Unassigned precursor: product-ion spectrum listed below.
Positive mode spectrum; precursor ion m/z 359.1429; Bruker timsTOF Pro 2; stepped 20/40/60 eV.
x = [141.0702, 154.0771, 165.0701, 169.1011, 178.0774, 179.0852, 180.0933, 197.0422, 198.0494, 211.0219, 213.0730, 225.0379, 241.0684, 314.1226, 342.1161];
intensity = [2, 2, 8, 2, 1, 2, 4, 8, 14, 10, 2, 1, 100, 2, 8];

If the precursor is [M+H]+, then M = 359.1429 - 1.0073 = 358.1356 Da.
The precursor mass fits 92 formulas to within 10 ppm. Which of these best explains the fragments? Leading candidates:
C12H22N8OS2 -0.5 ppm, 95%
C19H22N2O3S +1.4 ppm, 100%
C15H21F2N4O2P -3.9 ppm, 99%
Fragments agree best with C19H22N2O3S, which has 10 rings plus double bonds and a +1.4 ppm error.
What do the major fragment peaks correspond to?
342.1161 C19H20NO3S+, loss of ammonia (H3N)
241.0684 C15H13OS+, loss of C4H10N2O2
198.0494 C13H10S+, loss of C6H13N2O3
197.0422 C13H9S+, loss of C6H14N2O3
Our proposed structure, c12ccccc1C(C)(C)Cc1cc(C(=O)NC(COC)C(N)=O)sc1-2, matches the formula C19H22N2O3S.
This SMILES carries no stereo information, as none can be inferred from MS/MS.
